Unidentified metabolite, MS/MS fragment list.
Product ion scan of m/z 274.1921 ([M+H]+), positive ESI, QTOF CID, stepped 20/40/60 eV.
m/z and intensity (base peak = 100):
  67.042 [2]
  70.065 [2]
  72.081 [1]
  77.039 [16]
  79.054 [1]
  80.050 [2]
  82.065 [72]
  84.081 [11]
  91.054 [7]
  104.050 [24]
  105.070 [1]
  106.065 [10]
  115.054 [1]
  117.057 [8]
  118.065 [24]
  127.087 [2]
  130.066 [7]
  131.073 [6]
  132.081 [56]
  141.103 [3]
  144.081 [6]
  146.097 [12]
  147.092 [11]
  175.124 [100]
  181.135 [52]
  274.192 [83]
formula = C16H23N3O
groups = amide, tertiary amine, aniline nitrogen, benzene ring, pyrrolidine
smiles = O=C(CN1CCC(Nc2ccccc2)C1)NCC1CC1
